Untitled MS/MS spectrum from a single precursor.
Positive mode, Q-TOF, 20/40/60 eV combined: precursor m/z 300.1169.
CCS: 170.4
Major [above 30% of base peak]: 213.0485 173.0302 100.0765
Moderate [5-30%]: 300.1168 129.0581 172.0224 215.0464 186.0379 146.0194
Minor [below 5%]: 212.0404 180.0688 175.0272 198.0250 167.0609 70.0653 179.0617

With [M+H]+ as the ion type, we get M = 300.1169 - 1.0073 = 299.1096.
33 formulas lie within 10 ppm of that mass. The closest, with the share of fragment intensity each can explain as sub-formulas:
C16H17N3OS +1.3 ppm, 96%
C8H21N5O3S2 +3.5 ppm, 89%
C13H15F2N3O3 +4.9 ppm, 92%
C8H16ClF2N7O +7.8 ppm, 95%
C7H16F2N7O2P +8.4 ppm, 91%
C16H17N3OS (+1.3 ppm, RDBE 10) gives the best fit to the product ions.
How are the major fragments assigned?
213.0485 C12H9N2S+, loss of morpholine (C4H9NO)
212.0404 C12H8N2S+, loss of C4H10NO
198.0250 C11H6N2S+, loss of C5H12NO
100.0765 C5H10NO+, loss of C11H8N2S; methylene-morpholinium
Record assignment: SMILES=c1ccc2c(-c3csc(CN4CCOCC4)n3)c[nH]c2c1; formula=C16H17N3OS
